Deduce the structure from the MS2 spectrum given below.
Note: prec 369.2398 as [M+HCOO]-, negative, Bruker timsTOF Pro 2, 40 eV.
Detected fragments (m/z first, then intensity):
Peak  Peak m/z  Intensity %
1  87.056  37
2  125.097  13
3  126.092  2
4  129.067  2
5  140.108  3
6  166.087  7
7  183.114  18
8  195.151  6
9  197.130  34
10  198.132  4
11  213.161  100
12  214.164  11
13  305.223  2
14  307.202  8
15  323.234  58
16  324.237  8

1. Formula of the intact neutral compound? C18H32N2O3
2. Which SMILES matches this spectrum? CC(O)(CNC(=O)CNC(=O)CC1CCCC1)C1CCCCC1
